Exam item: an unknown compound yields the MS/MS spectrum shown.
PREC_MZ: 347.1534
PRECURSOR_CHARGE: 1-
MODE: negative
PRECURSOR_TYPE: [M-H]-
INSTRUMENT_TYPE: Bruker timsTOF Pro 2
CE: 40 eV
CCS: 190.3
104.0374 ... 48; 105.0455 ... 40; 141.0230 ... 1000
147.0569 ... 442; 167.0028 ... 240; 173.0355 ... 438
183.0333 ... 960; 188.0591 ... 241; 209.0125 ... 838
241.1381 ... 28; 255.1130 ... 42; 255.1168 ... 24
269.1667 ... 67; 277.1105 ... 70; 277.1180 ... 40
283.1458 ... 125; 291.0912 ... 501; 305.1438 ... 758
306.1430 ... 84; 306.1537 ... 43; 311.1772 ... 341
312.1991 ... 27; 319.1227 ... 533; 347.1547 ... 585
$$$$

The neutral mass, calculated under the [M-H]- assumption, is 347.1534 + 1.0073 = 348.1607 Da.
Elemental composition C19H25ClN2O2 (+0.6 ppm, RDBE 8), picked from 58 formulas within 10 ppm.
Subformula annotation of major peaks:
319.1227 C17H20ClN2O2-, loss of ethylene (C2H4)
305.1438 C17H22ClN2O-, loss of ketene (C2H2O)
291.0912 C15H16ClN2O2-, loss of C4H8
209.0125 C9H6ClN2O2-, loss of C10H18
183.0333 C8H8ClN2O-, loss of C11H16O
147.0569 C8H7N2O-, loss of C11H17ClO
141.0230 C6H6ClN2-, loss of C13H18O2
Fragment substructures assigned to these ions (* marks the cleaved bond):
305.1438 *Nc1cc(NC(=O)CC(C2CCC2)C2CCC2)ccc1Cl
209.0125 *C(=O)Nc1ccc(Cl)c(NC(C)=O)c1
183.0333 *Nc1ccc(Cl)c(NC(C)=O)c1
147.0569 *Nc1ccc(*)c(NC(C)=O)c1
Identity: N-(4-chloro-3-acetamidophenyl)-3,3-dicyclobutylpropanamide, C19H25ClN2O2, structure CC(=O)Nc1cc(NC(=O)CC(C2CCC2)C2CCC2)ccc1Cl.
